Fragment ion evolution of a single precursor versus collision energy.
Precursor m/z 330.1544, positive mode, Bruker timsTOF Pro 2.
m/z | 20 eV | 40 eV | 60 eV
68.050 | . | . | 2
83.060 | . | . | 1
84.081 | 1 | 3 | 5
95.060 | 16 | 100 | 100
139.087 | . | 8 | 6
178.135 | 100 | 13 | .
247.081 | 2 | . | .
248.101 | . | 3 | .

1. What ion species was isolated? [M+H]+
2. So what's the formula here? C14H18F3N5O
3. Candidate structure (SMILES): Cn1nccc1CN1CCCCC1c1nnc(CC(F)(F)F)o1
